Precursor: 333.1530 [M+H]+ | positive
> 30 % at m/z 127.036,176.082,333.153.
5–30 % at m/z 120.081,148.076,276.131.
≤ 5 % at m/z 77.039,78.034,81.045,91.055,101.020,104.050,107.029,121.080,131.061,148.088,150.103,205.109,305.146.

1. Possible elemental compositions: C15H23F2N2O2P (-2.4 ppm), C17H18F2N4O (+2.6 ppm), C10H26FN4O3PS (+3.0 ppm), C16H28O3S2 (-6.8 ppm), C10H15F3N10 (+7.2 ppm); 50 CHNOPSFCl formulas within 10 ppm
2. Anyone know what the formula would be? C17H18F2N4O
3. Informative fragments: 91.055 = benzyl/tropylium; 77.039 = phenyl
4. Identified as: N-[(3,4-difluorophenyl)methyl]-N-methyl-6-(pyrrolidin-1-yl)pyridazine-3-carboxamide
5. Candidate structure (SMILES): CN(Cc1ccc(F)c(F)c1)C(=O)c1ccc(N2CCCC2)nn1
6. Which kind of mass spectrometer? Bruker timsTOF Pro 2
7. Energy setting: 20/40/60 eV combined
8. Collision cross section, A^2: 180.9
